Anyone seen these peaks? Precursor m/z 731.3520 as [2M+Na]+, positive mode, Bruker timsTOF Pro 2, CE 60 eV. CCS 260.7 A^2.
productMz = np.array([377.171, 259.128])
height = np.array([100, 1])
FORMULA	C18H22N6O2
FRAGMENTS	377.171 C18H22N6NaO2+
SMILES	CC1Cc2c(C(=O)NCCn3nnc4ccccc43)nn(C)c2C(C)O1
